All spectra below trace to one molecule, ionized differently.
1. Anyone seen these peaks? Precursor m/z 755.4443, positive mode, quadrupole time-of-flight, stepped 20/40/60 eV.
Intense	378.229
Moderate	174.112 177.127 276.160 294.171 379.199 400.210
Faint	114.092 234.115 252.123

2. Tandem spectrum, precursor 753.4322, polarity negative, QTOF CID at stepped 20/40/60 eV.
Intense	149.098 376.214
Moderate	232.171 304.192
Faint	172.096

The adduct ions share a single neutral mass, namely 377.2185 from 755.4443 as [2M+H]+; 377.2197 from 753.4322 as [2M-H]-.
Which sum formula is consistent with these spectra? C21H31NO5. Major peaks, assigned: from the [2M+H]+ precursor, 378.229 C21H32NO5+, 294.171 C16H24NO4+, 276.160 C16H22NO3+, 177.127 C12H17O+, 174.112 C8H16NO3+. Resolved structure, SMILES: Cc1ccc(C(C)C)c(OC(C)C(=O)N(CCC(=O)O)C2CCOCC2)c1. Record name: 3-{2-[5-methyl-2-(propan-2-yl)phenoxy]-N-(oxan-4-yl)propanamido}propanoic acid.
